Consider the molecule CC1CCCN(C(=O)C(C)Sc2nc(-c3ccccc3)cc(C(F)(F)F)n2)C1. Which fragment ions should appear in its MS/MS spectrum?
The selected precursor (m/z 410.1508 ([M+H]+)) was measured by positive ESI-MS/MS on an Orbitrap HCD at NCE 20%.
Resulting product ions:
strong: 311.0463 [C14H10F3N2OS+]; 283.0514 [C13H10F3N2S+] | medium: 410.1510 [C20H23F3N3OS+]; 100.1118 [C6H14N+]
